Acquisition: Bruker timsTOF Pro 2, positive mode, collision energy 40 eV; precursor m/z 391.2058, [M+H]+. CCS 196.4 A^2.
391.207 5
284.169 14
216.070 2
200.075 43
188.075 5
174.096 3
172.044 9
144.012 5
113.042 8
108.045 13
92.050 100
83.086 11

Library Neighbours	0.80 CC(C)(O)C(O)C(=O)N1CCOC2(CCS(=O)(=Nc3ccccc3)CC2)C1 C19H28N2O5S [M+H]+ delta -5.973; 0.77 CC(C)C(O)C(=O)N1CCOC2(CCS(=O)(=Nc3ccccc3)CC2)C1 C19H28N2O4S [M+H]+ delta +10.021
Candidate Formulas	C21H30N2O3S (+2.1 ppm), C12H31ClN6O6 (-2.1 ppm), C18H34ClF3OS (+3.7 ppm), C22H31O4P (+6.5 ppm); 80 CHNOPSFCl formulas within 10 ppm
Formula	C21H30N2O3S
Groups	amide; benzene ring; morpholine
Smiles	C=C(C)C(C)(C)C(=O)N1CCOC2(CCS(=O)(=Nc3ccccc3)CC2)C1
Name	9-(phenylimino)-4-(2,2,3-trimethylbut-3-enoyl)-1-oxa-9lambda6-thia-4-azaspiro[5.5]undecan-9-one
